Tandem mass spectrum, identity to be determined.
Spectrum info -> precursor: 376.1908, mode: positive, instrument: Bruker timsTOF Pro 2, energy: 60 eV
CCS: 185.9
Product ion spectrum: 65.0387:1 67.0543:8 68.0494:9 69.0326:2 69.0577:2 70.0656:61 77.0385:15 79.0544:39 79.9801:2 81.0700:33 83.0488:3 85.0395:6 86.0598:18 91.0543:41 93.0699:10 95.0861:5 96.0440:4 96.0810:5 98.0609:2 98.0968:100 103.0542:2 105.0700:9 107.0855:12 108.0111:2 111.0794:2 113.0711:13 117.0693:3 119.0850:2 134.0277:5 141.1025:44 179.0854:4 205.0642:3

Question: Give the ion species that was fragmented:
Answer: [M+H]+
Question: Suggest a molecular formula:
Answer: C16H29N3O5S
Question: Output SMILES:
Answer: C1(NC(=O)N2CCC(S(=O)(=O)NCC)C2)CCOC2(CCOCC2)C1
